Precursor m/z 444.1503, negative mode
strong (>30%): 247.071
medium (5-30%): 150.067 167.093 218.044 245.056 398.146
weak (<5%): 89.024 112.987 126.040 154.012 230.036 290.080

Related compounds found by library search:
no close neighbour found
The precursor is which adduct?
[M+HCOO]-
Enter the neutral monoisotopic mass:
399.1529
Formula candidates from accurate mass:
C20H22FN5OS (-2.0 ppm), C14H24ClF6N3O (+2.2 ppm), C14H26F5NO4S (+4.6 ppm); 111 CHNOPSFCl formulas within 10 ppm
Formula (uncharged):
C20H22FN5OS
What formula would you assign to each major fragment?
247.071 C13H12FN2S-; 167.093 C7H11N4O-; 150.067 C7H8N3O-
Connectivity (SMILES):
c1cc(F)ccc1-c1nc2c(s1)C(NC(=O)NC(C)c1nccn1C)CCC2
Instrument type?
Bruker timsTOF Pro 2
Which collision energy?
40 eV
CCS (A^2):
208.7
